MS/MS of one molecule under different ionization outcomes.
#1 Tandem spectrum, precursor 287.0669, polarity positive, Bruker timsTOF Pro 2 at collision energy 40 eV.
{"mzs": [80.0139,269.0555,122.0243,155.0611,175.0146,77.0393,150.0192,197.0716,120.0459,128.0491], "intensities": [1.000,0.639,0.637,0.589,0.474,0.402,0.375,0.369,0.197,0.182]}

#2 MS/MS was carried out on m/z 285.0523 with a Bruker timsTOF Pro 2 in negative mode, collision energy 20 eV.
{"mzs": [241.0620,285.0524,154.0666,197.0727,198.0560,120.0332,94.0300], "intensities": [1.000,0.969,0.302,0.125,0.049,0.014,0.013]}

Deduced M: 286.0596 from 287.0669 as [M+H]+, 286.0596 from 285.0523 as [M-H]-.
Deduce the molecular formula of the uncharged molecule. C14H10N2O5. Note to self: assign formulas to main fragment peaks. from the [M-H]- precursor, 241.0620 C13H9N2O3-, 197.0727 C12H9N2O-. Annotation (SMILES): Cc1oc2[nH]c(=O)n(-c3ccccc3)c(=O)c2c1C(=O)O.
